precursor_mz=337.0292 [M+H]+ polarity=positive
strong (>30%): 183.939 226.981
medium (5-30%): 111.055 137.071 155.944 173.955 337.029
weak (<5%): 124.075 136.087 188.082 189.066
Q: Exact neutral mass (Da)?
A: 336.0222
Q: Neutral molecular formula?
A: C13H13BrN4O2
Q: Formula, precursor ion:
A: C13H14BrN4O2+
Q: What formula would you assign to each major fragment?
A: 226.981 C8H8BrN2O+, 183.939 C6H3BrNO+, 155.944 C5H3BrN+, 137.071 C7H9N2O+, 111.055 C5H7N2O+
Q: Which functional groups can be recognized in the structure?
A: amide, pyridine, aryl bromide
Q: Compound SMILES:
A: Cc1ccc(=O)n(CCNC(=O)c2cncc(Br)c2)n1
Q: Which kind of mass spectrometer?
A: Orbitrap ID-X
Q: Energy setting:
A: NCE 20/30/60 merged
